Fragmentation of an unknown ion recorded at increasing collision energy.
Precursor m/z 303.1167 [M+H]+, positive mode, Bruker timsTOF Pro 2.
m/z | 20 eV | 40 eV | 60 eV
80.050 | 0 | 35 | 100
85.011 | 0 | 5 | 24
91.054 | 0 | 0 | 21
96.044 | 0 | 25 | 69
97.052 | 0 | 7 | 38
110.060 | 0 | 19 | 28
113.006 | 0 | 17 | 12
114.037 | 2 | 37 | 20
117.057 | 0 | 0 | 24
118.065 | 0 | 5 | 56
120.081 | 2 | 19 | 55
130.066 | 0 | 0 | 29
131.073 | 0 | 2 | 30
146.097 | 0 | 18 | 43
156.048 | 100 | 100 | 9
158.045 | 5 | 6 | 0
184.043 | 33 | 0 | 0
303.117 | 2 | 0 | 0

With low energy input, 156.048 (C7H10NOS+) is the prominent product ion; with high energy input, 80.050 (C5H6N+) is.
FRAGMENTS	184.043 C8H10NO2S+; 156.048 C7H10NOS+; 146.097 C10H12N+; 131.073 C9H9N+; 130.066 C9H8N+; 120.081 C8H10N+; 118.065 C8H8N+; 117.057 C8H7N+
FORMULA	C16H18N2O2S
SMILES	Cc1cc(CSC(C)C(=O)N2CCc3ccccc32)no1
